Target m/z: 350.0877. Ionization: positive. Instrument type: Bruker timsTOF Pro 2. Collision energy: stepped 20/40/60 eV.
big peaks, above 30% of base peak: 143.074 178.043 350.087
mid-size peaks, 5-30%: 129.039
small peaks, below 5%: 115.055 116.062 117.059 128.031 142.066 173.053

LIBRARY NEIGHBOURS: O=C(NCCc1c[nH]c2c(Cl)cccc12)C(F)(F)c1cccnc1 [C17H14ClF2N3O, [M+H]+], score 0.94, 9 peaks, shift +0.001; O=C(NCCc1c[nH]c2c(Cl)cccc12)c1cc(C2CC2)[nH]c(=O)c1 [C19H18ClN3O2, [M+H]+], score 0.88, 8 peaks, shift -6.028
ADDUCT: [M+H]+
NEUTRAL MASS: 349.0793
FORMULA: C17H14ClF2N3O
SMILES: c1[nH]c2ccc(Cl)cc2c1CCNC(=O)C(F)(F)c1cccnc1
